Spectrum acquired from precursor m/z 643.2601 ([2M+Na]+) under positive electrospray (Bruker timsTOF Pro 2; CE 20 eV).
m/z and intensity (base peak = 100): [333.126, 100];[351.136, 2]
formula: C15H22N2O3S
